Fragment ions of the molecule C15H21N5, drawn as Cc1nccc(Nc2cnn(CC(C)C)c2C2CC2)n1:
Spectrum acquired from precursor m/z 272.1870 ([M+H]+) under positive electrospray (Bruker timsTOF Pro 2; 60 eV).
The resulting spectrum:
- abundant (30-100%): 159.0684 148.0879 146.0723 131.0613 120.0821 119.0613 105.0586 105.0458 104.0506 94.0539 80.0504 77.0398
- less abundant (5-30%): 158.0720 103.0550 94.0662
CCS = 170.6
